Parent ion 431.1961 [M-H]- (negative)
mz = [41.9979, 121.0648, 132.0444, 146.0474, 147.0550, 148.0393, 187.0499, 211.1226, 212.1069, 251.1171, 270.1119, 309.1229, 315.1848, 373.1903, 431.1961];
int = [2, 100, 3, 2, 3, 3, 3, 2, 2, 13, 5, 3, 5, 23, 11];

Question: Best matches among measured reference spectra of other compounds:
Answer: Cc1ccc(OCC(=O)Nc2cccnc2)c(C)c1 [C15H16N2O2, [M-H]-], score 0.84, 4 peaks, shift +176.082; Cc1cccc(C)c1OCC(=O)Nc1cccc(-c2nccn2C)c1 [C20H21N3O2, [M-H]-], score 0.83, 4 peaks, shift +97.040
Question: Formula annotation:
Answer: C26H28N2O4
Question: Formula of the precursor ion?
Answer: C26H27N2O4-
Question: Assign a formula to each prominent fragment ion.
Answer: 373.1903 C24H25N2O2-; 251.1171 C16H15N2O-; 147.0550 C8H7N2O-; 132.0444 C8H6NO-; 121.0648 C8H9O-
Question: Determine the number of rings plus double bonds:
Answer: 14
Question: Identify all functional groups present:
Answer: amide, benzene ring
Question: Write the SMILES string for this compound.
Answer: Cc1cccc(C)c1OCC(=O)Nc1cccc(NC(=O)COc2c(C)cccc2C)c1
Question: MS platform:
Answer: Orbitrap ID-X
Question: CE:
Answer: stepped or merged NCE 20/30/60
